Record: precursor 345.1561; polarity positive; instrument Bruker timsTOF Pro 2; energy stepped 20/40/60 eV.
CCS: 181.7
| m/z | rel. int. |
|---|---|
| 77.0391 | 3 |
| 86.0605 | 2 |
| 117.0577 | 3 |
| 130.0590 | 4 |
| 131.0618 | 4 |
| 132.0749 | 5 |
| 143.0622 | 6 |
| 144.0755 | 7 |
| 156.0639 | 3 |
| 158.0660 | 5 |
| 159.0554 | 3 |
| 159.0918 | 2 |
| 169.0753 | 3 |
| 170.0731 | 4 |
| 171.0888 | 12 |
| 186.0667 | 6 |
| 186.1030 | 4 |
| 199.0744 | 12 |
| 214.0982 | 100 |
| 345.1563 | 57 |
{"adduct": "[M+H]+", "neutral_mass": "344.1485", "precursor_ion": "C17H21N4O4+", "fragments": "214.0982 C12H12N3O+; 186.0667 C10H8N3O+; 143.0622 C9H7N2+", "diagnostic_ions": "77.0391 = phenyl", "formula": "C17H20N4O4", "rdbe": "10", "groups": "carboxylic acid; urea; benzene ring; morpholine; pyrazole", "smiles": "CCc1c(NC(=O)N2CCOC(C(=O)O)C2)cnn1-c1ccccc1", "name": "4-[(5-ethyl-1-phenyl-1H-pyrazol-4-yl)carbamoyl]morpholine-2-carboxylic acid"}
